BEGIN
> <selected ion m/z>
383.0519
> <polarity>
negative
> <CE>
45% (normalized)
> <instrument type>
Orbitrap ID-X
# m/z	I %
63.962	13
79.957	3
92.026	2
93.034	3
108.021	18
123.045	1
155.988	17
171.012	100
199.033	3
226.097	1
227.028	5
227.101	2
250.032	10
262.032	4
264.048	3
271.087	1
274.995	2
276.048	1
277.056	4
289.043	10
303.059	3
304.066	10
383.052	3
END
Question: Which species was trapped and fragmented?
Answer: [M-H]-
Question: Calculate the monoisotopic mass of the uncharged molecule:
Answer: 384.0602
Question: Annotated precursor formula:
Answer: C19H15N2O3S2-
Question: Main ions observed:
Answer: 171.012 C7H7O3S-; 155.988 C6H4O3S-; 63.962 O2S-
Question: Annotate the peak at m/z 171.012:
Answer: C7H7O3S-
Question: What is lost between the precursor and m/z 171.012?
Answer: C12H8N2S
Question: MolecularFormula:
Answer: C19H16N2O3S2
Question: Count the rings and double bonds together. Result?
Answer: 13
Question: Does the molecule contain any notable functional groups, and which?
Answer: methoxy; aniline nitrogen; nitrile; sulfonamide; benzene ring; thiophene
Question: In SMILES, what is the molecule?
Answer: COc1ccc(S(=O)(=O)Nc2cc(-c3csc(C#N)c3)ccc2C)cc1
